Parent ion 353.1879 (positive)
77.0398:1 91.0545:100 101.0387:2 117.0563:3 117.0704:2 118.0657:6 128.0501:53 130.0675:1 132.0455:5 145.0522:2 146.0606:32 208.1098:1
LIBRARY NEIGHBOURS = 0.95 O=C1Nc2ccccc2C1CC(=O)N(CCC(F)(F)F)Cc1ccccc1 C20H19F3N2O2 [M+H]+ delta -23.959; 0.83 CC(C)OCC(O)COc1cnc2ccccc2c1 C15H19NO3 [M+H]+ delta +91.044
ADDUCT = [M+H]+
FORMULA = C21H24N2O3
PRECURSOR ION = C21H25N2O3+
RDBE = 11
NAME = N-benzyl-N-(2-hydroxy-2-methylpropyl)-2-(2-oxo-2,3-dihydro-1H-indol-3-yl)acetamide
SMILES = CC(C)(O)CN(Cc1ccccc1)C(=O)CC1C(=O)Nc2ccccc21
INSTRUMENT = Bruker timsTOF Pro 2
COLLISION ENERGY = 60 eV
CCS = 184.2
